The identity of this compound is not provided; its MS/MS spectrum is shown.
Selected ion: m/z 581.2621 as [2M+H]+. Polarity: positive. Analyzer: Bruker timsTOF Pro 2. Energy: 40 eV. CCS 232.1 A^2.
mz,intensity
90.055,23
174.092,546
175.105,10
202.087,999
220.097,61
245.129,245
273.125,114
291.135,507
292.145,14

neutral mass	290.1267
precursor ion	C30H37N4O8+
fragments	291.135 C15H19N2O4+; 273.125 C15H17N2O3+; 245.129 C14H17N2O2+; 220.097 C12H14NO3+; 202.087 C12H12NO2+; 174.092 C11H12NO+
formula	C15H18N2O4
rdbe	8
groups	carboxylic acid; amide; lactam; benzene ring
smiles	CC(NC(=O)Cc1ccc(N2CCCC2=O)cc1)C(=O)O
name	(2R)-2-{2-[4-(2-oxopyrrolidin-1-yl)phenyl]acetamido}propanoic acid
